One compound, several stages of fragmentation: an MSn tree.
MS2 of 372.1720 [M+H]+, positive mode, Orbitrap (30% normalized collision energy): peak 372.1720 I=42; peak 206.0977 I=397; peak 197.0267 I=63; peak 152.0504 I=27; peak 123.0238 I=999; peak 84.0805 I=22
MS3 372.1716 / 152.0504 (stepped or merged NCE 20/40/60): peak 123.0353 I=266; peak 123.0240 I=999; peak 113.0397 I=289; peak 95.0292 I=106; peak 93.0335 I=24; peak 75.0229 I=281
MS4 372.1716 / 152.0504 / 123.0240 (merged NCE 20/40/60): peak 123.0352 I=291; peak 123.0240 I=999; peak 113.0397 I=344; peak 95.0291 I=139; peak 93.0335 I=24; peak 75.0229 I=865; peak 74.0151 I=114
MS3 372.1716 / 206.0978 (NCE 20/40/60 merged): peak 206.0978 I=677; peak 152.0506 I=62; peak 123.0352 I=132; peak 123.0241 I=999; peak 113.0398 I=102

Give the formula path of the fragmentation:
C20H23FN3O3+, minus C12H16N2O2 gives C8H7FNO+, minus CH3N gives C7H4FO+
C20H23FN3O3+, minus C8H10N2O2 gives C12H13FNO+
{"formula": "C20H22FN3O3", "smiles": "O=C(NC1CCN(C(=O)c2ccccc2F)CC1)c1onc2c1CCCC2"}
